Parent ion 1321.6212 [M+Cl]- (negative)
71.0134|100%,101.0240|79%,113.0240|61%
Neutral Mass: 1286.6507
Formula: C60H102O29
Precursor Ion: C60H102ClO29-
Fragments: 113.0240 C5H5O3-, 101.0240 C4H5O3-, 71.0134 C3H3O2-
Groups: alcohol, glycoside, steroid-type tetracycle
Smiles: CC(CCC(OC1OC(COC2OC(CO)C(O)C(O)C2O)C(O)C(O)C1OC1OC(CO)C(O)C(O)C1O)C(C)(C)O)C1CCC2(C)C3CC=C4C(CCC(OC5OC(COC6OC(CO)C(O)C(O)C6O)C(O)C(O)C5O)C4(C)C)C3(C)C(O)CC12C
Name: Mogroside V
Instrument: Orbitrap ID-X
Collision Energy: NCE 60
